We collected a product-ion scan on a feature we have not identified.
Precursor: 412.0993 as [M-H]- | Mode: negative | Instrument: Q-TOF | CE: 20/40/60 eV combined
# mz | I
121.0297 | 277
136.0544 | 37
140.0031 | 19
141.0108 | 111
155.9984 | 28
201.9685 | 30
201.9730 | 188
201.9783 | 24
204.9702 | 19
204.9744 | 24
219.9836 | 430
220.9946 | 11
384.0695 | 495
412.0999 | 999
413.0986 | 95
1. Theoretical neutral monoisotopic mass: 413.1064
2. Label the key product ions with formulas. 384.0695 C17H19ClNO5S-, 219.9836 C7H7ClNO3S-, 201.9730 C7H5ClNO2S-, 141.0108 C7H6ClO-, 121.0297 C7H5O2-
3. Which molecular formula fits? C19H24ClNO5S
4. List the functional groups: methoxy; sulfonamide; benzene ring; aryl chloride
5. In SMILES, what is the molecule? CCOc1cc(C)c(Cl)cc1S(=O)(=O)NCCc1ccc(OC)c(OC)c1
